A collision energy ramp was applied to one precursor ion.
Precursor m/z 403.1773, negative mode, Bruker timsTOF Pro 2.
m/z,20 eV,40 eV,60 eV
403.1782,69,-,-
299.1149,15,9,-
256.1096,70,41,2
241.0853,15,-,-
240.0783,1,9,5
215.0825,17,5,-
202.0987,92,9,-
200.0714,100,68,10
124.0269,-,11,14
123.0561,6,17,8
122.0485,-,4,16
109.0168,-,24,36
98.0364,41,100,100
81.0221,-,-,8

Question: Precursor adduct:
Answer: [M-H]-
Question: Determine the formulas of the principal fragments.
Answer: 299.1149 C15H15N4O3-, 256.1096 C14H14N3O2-, 215.0825 C12H11N2O2-, 202.0987 C11H12N3O-, 124.0269 C5H4N2O2-, 123.0561 C6H7N2O-, 122.0485 C6H6N2O-, 98.0364 C3H4N3O-
Question: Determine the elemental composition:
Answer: C23H24N4O3
Question: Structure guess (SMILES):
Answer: O=C(Cc1noc(C2CC(=O)N(Cc3ccccc3)C2)n1)NCCc1ccccc1
